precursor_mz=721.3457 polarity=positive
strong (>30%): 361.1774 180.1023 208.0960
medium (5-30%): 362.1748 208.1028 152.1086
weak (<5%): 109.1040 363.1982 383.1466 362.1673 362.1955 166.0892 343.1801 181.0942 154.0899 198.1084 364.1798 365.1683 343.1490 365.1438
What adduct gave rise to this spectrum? [2M+H]+
Elemental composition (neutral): C19H24N2O5
What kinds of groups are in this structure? amide; imide; methoxy; benzene ring
SMILES: COc1cc(NC(=O)CN2C(=O)CC3(CCCCC3)C2=O)cc(OC)c1
Title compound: N-(3,5-dimethoxyphenyl)-2-{1,3-dioxo-2-azaspiro[4.5]decan-2-yl}acetamide
Instrument: Bruker timsTOF Pro 2
Energy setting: 40 eV
CCS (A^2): 266.7
